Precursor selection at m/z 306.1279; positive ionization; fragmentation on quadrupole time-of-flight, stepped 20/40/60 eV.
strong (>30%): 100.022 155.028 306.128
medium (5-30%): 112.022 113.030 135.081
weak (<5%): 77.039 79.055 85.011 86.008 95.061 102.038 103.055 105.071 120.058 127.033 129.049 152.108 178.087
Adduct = [M+H]+
Neutral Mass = 305.1198
Precursor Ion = C15H20N3O2S+
Fragments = 155.028 C6H7N2OS+, 113.030 C5H7NS+, 100.022 C4H6NS+
Formula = C15H19N3O2S
Rdbe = 8
Groups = methoxy, urea, benzene ring, thiazole
Smiles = COc1ccc(CCNC(=O)NCc2scnc2C)cc1
